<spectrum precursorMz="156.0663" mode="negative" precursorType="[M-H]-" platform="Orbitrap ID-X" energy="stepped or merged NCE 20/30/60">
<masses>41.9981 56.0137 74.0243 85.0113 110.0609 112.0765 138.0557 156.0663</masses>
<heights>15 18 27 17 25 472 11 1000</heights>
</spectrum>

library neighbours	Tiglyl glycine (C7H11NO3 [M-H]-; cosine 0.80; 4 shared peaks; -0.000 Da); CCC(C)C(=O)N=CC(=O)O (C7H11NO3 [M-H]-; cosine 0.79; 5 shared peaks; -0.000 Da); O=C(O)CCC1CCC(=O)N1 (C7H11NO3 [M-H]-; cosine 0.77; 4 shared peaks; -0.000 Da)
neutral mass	157.0739
formula	C7H11NO3
fragments	112.0765 C6H10NO-
neutral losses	CO2 (carbon dioxide) to 112.0765
groups	carboxylic acid; amide
smiles	CC1CC1C(=O)NCC(=O)O
